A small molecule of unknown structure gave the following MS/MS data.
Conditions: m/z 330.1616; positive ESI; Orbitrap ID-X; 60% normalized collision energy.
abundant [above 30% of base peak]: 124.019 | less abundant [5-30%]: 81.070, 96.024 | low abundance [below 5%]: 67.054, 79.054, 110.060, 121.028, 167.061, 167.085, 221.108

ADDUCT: [M+H]+
FORMULA: C18H20FN3O2
GROUPS: amide, pyridine, piperidine, aryl fluoride
SMILES: Cc1cccc(OCC2CCCN(C(=O)c3ccncc3F)C2)n1
